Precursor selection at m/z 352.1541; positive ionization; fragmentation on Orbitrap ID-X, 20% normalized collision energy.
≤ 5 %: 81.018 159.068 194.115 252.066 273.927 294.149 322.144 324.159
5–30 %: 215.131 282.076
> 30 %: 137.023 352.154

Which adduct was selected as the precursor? [M+H]+. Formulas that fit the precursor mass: C21H21NO4 (-0.7 ppm), C15H22N5O3P (+2.3 ppm), C14H27ClN3O3P (-2.9 ppm), C16H30ClNOS2 (+3.1 ppm), C16H24F3NO2S (-3.3 ppm); 31 CHNOPSFCl formulas within 5 ppm. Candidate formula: C21H21NO4. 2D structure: CCCCCN1C(=O)C2(COc3cc4c(cc32)OCO4)c2ccccc21.
